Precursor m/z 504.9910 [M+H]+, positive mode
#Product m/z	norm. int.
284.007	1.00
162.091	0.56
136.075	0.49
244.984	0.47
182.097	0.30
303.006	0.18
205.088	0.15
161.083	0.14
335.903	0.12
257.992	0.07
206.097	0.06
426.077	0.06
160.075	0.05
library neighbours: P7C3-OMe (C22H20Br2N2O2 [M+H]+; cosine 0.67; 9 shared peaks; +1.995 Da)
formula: C22H19Br2FN2O
name: P7C3-A20
smiles: COc1cccc(NCC(F)Cn2c3ccc(Br)cc3c3cc(Br)ccc32)c1
instrument: Orbitrap ID-X
collision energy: NCE 30
